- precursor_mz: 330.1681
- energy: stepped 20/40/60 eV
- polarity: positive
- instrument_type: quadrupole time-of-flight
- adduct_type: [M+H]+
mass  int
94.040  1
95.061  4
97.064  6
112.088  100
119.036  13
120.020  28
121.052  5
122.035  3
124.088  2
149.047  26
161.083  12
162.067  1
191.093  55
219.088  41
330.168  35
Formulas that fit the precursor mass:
C15H19N7O2 (+2.4 ppm), C11H24FN3O7 (+3.0 ppm), C12H29ClN3O3P (-8.1 ppm); 41 CHNOPSFCl formulas within 10 ppm
Formula:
C15H19N7O2
Key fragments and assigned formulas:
219.088 C10H11N4O2+; 191.093 C9H11N4O+; 161.083 C8H9N4+; 149.047 C6H5N4O+; 121.052 C5H5N4+; 120.020 C5H2N3O+; 119.036 C5H3N4+; 112.088 C5H10N3+
What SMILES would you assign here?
Cc1cc(NC(=O)Cn2cnc3c(cnn3C(C)C)c2=O)n(C)n1
Proper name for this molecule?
N-(1,3-dimethyl-1H-pyrazol-5-yl)-2-[4-oxo-1-(propan-2-yl)-1H,4H,5H-pyrazolo[3,4-d]pyrimidin-5-yl]acetamide
